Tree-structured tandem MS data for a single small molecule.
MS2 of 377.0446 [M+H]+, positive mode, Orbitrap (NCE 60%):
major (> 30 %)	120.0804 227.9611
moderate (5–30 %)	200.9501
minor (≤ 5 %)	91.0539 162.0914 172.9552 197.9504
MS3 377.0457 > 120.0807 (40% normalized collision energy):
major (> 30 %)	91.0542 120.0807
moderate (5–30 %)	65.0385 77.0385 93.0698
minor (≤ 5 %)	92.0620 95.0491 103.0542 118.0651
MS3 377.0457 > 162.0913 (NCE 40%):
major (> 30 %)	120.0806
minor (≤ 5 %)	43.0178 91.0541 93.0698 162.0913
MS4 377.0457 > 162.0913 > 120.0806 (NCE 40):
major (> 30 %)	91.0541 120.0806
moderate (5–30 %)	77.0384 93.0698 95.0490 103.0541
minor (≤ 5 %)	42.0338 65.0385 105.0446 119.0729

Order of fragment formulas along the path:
C18H15Cl2N2O3+ -(C10H5Cl2NO3)-> C8H10N+
C18H15Cl2N2O3+ -(C8H3Cl2NO2)-> C10H12NO+ -(C2H2O)-> C8H10N+
- Which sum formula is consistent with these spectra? C18H14Cl2N2O3
- What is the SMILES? CC(=O)N(CN1C(=O)c2cc(Cl)c(Cl)cc2C1=O)c1ccccc1C
- What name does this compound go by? N-[(5,6-dichloro-1,3-dioxo-1,3-dihydro-2H-isoindol-2-yl)methyl]-N-(2-methylphenyl)acetamide
